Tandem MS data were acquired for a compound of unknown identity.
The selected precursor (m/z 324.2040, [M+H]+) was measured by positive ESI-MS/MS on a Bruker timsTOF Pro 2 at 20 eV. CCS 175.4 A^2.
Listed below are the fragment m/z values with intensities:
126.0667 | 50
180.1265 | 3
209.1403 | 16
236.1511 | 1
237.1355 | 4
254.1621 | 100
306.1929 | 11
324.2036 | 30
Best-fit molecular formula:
C15H25N5O3
Which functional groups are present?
amide, lactam
Predicted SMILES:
CC(C)C(=O)NC1CCCCN(Cc2nn(C)c(=O)n2C)C1=O
